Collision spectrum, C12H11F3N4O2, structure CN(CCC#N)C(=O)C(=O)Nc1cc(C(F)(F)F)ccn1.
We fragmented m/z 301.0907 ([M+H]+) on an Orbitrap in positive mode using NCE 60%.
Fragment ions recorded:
44.0496 (109)
54.0339 (30)
58.0288 (32)
85.0760 (29)
104.0131 (23)
146.0214 (147)
164.0319 (999)
189.0272 (623)
